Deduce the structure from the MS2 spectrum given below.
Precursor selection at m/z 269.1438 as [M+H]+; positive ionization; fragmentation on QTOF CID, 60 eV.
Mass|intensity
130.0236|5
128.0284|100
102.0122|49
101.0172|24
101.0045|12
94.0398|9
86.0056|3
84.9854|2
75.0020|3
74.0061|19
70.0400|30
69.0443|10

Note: [M+H]+ assumed; M = 269.1438 - 1.0073 = 268.1365 Da.
Mass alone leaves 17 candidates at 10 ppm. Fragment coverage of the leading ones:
C9H21FN4O2S -1.5 ppm, 96%
C12H20N4OS +2.8 ppm, 98%
C10H25N2O2PS -3.4 ppm, 97%
C10H22FN2O3P +4.9 ppm, 84%
C9H18F2N4O3 +6.8 ppm, 86%
Equal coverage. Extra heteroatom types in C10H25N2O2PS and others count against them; C12H20N4OS stands (+2.8 ppm, RDBE 5).
Assign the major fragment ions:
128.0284 C4H6N3S+, loss of C8H15NO
102.0122 C2H4N3S+, loss of C10H17NO
101.0045 C4H5OS+, loss of C8H16N4
74.0061 C2H4NS+, loss of C10H17N3O
70.0400 C2H4N3+, loss of C10H17NOS
Substructure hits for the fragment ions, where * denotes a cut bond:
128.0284 *C(C)Sc1nnc[nH]1
102.0122 *Sc1nnc[nH]1
70.0400 *c1nnc[nH]1
Confirmed: CC(Sc1nnc[nH]1)C(=O)NC1CCCCCC1 (C12H20N4OS).
